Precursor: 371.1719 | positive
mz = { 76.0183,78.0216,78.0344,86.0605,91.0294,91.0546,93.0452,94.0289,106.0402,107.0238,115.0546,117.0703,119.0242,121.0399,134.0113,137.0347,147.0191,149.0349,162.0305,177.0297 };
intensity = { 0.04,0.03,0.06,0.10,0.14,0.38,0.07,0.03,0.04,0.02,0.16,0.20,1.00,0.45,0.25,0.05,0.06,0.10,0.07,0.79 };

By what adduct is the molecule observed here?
[M+H]+
Give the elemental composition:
C19H22N4O4
Top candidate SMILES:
COc1ncc(NC(=O)N2CCOCC2Cc2ccccc2)cc1C(N)=O
MS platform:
Bruker timsTOF Pro 2
Which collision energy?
60 eV
Collision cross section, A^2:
188.5
